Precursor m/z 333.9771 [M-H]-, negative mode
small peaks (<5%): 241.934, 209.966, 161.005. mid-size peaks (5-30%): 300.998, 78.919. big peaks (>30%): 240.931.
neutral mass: 334.9840
formula: C12H10BrN5S
precursor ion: C12H9BrN5S-
fragments: 240.931 C7H4BrN3S-; 161.005 C7H3N3S-; 78.919 Br-
groups: thioether; pyridine; imidazole; pyrimidine; aryl bromide
smiles: Cc1nc2[nH]c(SCc3ncccn3)nc2cc1Br
instrument: Bruker timsTOF Pro 2
collision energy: 40 eV
ccs: 170.0
